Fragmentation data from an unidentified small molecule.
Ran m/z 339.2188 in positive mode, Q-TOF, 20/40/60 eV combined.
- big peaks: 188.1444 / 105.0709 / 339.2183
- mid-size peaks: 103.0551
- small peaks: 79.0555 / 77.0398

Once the [M+H]+ adduct is accounted for, M = 339.2188 - 1.0073 = 338.2115 Da.
Of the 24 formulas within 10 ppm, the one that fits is C20H26N4O (+2.5 ppm, RDBE 10).
The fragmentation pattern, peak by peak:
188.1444 C13H18N+, loss of C7H9N3O
105.0709 C8H9+, loss of C12H18N4O
103.0551 C8H7+, loss of C12H20N4O
79.0555 C6H7+, loss of C14H20N4O
77.0398 C6H5+, loss of C14H22N4O; phenyl
Substructures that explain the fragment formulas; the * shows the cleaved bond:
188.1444 *C1CCCCN1Cc1cccc(C)c1
105.0709 *Cc1cccc(C)c1
103.0551 *Cc1cccc(C)c1
79.0555 *c1cccc(*)c1
Note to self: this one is Cc1cccc(CN2CCCCC2C(=O)NCc2ccnc(C)n2)c1, C20H26N4O.
